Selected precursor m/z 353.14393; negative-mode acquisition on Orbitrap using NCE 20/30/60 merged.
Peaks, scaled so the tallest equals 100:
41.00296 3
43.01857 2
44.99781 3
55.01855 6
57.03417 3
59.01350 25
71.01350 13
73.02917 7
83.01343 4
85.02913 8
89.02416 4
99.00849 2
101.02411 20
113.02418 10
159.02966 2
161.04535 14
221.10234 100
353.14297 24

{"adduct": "[M-H]-", "formula": "C14H26O10", "smiles": "CCCOC1OC(CO)C(O)C(O)C1OC1OCC(O)C(O)C1O"}
